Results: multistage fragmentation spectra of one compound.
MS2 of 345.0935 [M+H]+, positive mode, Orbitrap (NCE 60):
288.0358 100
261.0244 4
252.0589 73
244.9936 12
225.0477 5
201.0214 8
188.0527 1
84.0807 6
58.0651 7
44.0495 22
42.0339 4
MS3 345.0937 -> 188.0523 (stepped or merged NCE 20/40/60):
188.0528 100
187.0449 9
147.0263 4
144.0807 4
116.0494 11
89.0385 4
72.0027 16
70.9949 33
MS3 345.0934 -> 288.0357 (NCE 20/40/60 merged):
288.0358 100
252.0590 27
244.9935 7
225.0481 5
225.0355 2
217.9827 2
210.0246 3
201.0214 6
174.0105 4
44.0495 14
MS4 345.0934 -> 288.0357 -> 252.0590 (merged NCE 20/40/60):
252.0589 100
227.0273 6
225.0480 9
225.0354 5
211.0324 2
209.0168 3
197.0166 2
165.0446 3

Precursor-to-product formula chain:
C17H18ClN4S+ -(C3H7N)-> C14H11ClN3S+ -(ClH)-> C14H10N3S+
Give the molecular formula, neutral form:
C17H17ClN4S
Identify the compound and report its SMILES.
CN1CCN(c2ncnc3scc(-c4ccccc4Cl)c23)CC1
Identify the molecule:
5-(2-chlorophenyl)-4-(4-methylpiperazin-1-yl)thieno[2,3-d]pyrimidine
